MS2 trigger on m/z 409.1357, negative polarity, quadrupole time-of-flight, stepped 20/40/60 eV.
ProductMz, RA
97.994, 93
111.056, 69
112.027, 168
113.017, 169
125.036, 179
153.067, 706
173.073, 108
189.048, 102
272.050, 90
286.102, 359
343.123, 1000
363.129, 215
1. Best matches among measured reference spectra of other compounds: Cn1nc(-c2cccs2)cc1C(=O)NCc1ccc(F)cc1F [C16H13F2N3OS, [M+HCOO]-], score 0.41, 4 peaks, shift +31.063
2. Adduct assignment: [M+HCOO]-
3. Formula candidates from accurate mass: C16H28O5S2 (-0.9 ppm), C17H21FN4O2S (+1.6 ppm), C12H24N6O3S2 (+6.5 ppm); 100 CHNOPSFCl formulas within 10 ppm
4. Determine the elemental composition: C17H21FN4O2S
5. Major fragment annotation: 363.129 C17H20FN4O2S-; 343.123 C17H19N4O2S-; 286.102 C15H16N3OS-; 153.067 C7H9N2O2-; 125.036 C5H5N2O2-
6. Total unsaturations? 9
7. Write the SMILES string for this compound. CNC(=O)CN(CCCF)C(=O)c1cccc(-n2ccnc2SC)c1
8. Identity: 2-[N-(3-fluoropropyl)-1-{3-[2-(methylsulfanyl)-1H-imidazol-1-yl]phenyl}formamido]-N-methylacetamide
